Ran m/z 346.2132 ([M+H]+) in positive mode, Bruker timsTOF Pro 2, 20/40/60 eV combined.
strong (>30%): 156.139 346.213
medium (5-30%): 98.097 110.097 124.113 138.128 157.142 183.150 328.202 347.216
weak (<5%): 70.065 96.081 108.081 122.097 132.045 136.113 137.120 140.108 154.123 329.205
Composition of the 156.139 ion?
C9H18NO+
Q: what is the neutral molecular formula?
C19H27N3O3
Which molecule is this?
2-(2-cyanophenoxy)-N-{[1-(2-hydroxypropyl)piperidin-4-yl]methyl}-N-methylacetamide
What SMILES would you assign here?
CC(O)CN1CCC(CN(C)C(=O)COc2ccccc2C#N)CC1
